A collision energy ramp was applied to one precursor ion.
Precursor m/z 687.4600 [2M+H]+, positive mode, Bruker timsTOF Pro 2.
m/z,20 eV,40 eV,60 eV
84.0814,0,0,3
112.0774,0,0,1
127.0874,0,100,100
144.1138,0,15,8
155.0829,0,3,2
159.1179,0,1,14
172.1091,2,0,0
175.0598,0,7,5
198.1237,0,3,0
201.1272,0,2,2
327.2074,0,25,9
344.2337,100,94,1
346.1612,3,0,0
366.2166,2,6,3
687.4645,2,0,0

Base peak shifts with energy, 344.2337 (C20H30N3O2+) first, then 127.0874 (C6H11N2O+) at the top of the ramp.
Question: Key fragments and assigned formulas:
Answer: 344.2337 C20H30N3O2+; 327.2074 C20H27N2O2+; 159.1179 C12H15+; 144.1138 C6H14N3O+; 127.0874 C6H11N2O+
Question: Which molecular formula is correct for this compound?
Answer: C20H29N3O2
Question: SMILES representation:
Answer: CC1(C)CCC(CC(=O)NC2CCN(C(N)=O)CC2)c2ccccc21
Question: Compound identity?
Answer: 4-[2-(4,4-dimethyl-1,2,3,4-tetrahydronaphthalen-1-yl)acetamido]piperidine-1-carboxamide
